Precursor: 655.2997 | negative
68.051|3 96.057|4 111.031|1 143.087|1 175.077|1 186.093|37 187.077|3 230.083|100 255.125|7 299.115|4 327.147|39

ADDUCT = [2M-H]-
NEUTRAL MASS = 328.1535
FORMULA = C17H20N4O3
SMILES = CCn1nncc1C(=O)NCC1CCCc2ccc(C(=O)O)cc21
NAME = 8-{[(1-ethyl-1H-1,2,3-triazol-5-yl)formamido]methyl}-5,6,7,8-tetrahydronaphthalene-2-carboxylic acid
INSTRUMENT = Bruker timsTOF Pro 2
COLLISION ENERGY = 60 eV
CCS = 257.3
